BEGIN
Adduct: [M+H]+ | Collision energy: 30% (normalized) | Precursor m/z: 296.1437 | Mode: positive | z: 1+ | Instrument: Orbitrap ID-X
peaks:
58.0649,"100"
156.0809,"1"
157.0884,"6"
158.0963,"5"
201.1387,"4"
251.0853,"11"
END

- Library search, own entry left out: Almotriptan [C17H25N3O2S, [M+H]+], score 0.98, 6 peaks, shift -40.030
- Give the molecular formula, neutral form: C14H21N3O2S
- Can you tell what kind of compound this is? Tryptamines and derivatives
- Which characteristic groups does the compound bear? tertiary amine, sulfonamide, benzene ring, indole
- Assigned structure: CNS(=O)(=O)Cc1ccc2[nH]cc(CCN(C)C)c2c1
- Name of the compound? sumatriptan
